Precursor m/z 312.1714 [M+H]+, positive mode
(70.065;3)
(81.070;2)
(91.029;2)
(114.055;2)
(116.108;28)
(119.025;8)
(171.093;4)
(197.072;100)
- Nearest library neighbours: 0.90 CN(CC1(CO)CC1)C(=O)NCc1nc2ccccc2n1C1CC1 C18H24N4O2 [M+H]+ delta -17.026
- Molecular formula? C18H21N3O2
- What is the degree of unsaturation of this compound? 10
- SMILES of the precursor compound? O=C(Nc1ccnc(-c2ccccc2)c1)N1CCCC1CCO
- MS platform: Bruker timsTOF Pro 2
- Which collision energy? stepped 20/40/60 eV
- Collision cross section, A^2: 177.8
